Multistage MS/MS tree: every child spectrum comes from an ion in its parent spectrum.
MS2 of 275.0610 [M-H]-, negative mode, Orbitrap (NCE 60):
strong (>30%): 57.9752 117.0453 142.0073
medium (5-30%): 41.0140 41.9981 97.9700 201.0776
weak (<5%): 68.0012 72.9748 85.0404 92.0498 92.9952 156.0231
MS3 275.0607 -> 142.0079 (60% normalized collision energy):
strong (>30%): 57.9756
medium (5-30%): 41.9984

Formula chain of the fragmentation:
C12H11N4O2S- -(C8H7NO)-> C4H4N3OS-
Q: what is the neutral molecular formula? C12H12N4O2S
Best-matching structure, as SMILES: Cc1n[nH]c(SCC(=O)Nc2ccccc2)nc1=O
